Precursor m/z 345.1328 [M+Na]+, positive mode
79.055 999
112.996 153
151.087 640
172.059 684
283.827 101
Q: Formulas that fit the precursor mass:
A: C15H22ClF3N2 (+3.8 ppm), C17H23ClN2O2 (-3.8 ppm), C10H22F4N4OS (-4.6 ppm), C10H23ClN8S (-5.9 ppm); 38 CHNOPSFCl formulas within 10 ppm
Q: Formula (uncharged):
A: C17H23ClN2O2
Q: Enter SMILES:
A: CC1(C)CC(NC(=O)N2CCC(O)C2c2ccc(Cl)cc2)C1
Q: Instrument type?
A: Bruker timsTOF Pro 2
Q: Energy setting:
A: 60 eV
Q: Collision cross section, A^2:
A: 189.3
